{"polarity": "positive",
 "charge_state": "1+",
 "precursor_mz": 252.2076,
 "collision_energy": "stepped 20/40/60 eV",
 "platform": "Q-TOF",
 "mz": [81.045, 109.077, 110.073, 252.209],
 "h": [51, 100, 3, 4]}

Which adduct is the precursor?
[M+H]+
Predicted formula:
C14H25N3O
What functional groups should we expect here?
secondary amine; pyrazole
Top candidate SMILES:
CCn1cc(CNCC2CCOC2C(C)C)cn1
So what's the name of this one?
[(1-ethyl-1H-pyrazol-4-yl)methyl]({[(2R,3R)-2-(propan-2-yl)oxolan-3-yl]methyl})amine
